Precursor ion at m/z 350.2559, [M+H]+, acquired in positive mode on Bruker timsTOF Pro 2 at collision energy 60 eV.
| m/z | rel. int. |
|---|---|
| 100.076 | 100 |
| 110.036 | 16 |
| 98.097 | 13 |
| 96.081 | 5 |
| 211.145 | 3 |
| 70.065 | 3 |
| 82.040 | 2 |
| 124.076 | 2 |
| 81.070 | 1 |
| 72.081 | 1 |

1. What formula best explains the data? C18H31N5O2
2. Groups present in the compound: tertiary amine, urea, piperidine, morpholine, pyrazole
3. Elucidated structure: CC(C)(C)n1cc(NC(=O)N2CCCC(CN3CCOCC3)C2)cn1
4. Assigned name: (3S)-N-(1-tert-butyl-1H-pyrazol-4-yl)-3-[(morpholin-4-yl)methyl]piperidine-1-carboxamide
